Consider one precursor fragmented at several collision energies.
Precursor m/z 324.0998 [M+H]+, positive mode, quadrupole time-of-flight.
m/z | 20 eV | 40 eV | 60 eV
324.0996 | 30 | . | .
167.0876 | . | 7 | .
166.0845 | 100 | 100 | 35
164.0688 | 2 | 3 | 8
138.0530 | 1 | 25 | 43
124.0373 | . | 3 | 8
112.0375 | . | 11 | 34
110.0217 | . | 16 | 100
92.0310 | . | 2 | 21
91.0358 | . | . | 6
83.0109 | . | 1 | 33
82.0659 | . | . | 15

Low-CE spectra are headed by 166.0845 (C7H11F3N+); high-CE spectra are headed by 110.0217 (C3H3F3N+).
Formula: C12H16F3N3O2S
Smiles: CN(C(=O)c1csc(=O)[nH]1)C1CCN(CC(F)(F)F)CC1
